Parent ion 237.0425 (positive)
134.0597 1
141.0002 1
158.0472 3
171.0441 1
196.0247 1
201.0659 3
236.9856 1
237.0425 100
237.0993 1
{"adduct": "[M+H]+", "formula": "C11H9ClN2O2", "precursor_ion": "C11H10ClN2O2+", "smiles": "COc1cc(Cl)nn(-c2ccccc2)c1=O", "instrument": "Orbitrap ID-X", "collision_energy": "NCE 20"}
